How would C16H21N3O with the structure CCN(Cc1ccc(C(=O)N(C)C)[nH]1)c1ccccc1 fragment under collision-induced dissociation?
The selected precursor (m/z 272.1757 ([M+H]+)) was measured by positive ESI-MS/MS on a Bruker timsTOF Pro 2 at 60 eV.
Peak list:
tall [>30%]: 78.0335 [C5H4N+]	79.0551 [C6H7+]	93.0582 [C6H7N+]	106.0289 [C6H4NO+]	106.0655 [C7H8N+]	119.0734 [C8H9N+]	169.0765 [C11H9N2+] | medium [5-30%]: 72.0461 [C3H6NO+]	77.0406 [C6H5+]	116.0515 [C8H6N+]	142.0670	143.0752
CCS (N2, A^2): 228.1
